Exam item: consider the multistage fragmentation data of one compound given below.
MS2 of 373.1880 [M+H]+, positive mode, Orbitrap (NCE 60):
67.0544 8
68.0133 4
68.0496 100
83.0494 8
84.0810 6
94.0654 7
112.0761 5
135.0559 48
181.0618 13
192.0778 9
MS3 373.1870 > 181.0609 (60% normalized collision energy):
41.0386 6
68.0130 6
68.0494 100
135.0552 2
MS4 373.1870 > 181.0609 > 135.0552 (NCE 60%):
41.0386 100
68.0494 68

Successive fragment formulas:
C19H25N4O4+ -(C11H16N2O)-> C8H9N2O3+ -(CH2O2)-> C7H7N2O+
Formula: C19H24N4O4
Smiles: O=C(c1cc(=O)[nH]c(C2CC2)n1)N1CC2COCC2(C(=O)N2CCCC2)C1
